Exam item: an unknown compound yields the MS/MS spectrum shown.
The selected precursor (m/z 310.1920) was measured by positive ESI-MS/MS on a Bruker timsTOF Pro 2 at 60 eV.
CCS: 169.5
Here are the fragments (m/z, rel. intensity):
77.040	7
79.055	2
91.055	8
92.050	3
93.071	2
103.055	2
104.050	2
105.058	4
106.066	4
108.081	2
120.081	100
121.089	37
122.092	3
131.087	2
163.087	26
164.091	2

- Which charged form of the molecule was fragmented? [M+H]+
- So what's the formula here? C19H23N3O
- Structure, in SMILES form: Cc1cc(C)c(CNC(=O)N2CCc3ccccc3CC2)cn1
